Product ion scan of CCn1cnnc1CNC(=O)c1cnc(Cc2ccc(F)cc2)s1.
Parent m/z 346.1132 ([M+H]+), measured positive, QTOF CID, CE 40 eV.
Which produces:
	82.0401=3% C3H4N3+
	98.0062=2% C4H4NS+
	98.0716=4% C4H8N3+
	109.0452=87% C7H6F+
	110.0716=20% C5H8N3+
	192.0286=100% C10H7FNS+
	194.0250=6%
	194.0437=2% C10H9FNS+
	220.0236=49% C11H7FNOS+
	222.0203=4%
	249.0502=2% C12H10FN2OS+
Collision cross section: 189.1
